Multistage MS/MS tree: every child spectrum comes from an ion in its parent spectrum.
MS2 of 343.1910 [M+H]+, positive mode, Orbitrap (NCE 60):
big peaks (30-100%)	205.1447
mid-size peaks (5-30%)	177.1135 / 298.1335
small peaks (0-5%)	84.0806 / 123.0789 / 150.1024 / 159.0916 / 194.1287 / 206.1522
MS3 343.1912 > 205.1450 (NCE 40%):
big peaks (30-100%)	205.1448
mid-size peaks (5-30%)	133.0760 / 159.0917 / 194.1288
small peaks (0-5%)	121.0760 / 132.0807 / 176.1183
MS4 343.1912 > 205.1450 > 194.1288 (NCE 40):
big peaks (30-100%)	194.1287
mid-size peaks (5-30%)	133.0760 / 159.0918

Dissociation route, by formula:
C14H27N6O2S+ -(C3H10N2O2S)-> C11H17N4+
formula	C14H26N6O2S
class	Organonitrogen compounds / Amines
smiles	Cc1cc(N2CCCCC2)nc(NCCNS(=O)(=O)N(C)C)n1
